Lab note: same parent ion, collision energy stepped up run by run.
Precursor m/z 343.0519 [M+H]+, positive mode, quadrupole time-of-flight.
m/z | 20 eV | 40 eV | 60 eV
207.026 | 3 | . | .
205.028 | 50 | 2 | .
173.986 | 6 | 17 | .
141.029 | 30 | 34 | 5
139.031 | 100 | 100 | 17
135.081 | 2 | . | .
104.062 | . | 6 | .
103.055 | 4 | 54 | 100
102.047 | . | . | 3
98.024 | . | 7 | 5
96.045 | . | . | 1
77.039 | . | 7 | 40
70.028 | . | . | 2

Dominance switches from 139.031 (C8H8Cl+) to 103.055 (C8H7+) across the collision energy range.
Q: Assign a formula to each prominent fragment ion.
205.028 C6H9N2O4S+, 173.986 C5H4NO4S+, 139.031 C8H8Cl+, 103.055 C8H7+, 77.039 C6H5+
What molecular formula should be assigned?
C14H15ClN2O4S
Connectivity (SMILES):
CNS(=O)(=O)c1ccc(C(=O)NC(C)c2ccc(Cl)cc2)o1
